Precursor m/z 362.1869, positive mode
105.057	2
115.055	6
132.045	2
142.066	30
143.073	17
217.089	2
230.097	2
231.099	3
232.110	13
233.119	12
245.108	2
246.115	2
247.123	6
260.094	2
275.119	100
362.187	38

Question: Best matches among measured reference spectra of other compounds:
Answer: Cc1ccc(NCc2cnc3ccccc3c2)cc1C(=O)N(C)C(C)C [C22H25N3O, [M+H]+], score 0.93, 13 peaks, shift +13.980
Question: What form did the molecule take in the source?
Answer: [M+H]+
Question: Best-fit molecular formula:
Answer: C22H23N3O2
Question: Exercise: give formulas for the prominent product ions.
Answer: 275.119 C18H15N2O+; 247.123 C17H15N2+; 143.073 C10H9N+; 142.066 C10H8N+
Question: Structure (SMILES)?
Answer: Cc1ccc(C(=O)N2CCOCC2)cc1NCc1cnc2ccccc2c1
Question: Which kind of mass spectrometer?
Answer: Bruker timsTOF Pro 2
Question: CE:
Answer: 20/40/60 eV combined
Question: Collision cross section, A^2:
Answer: 184.7
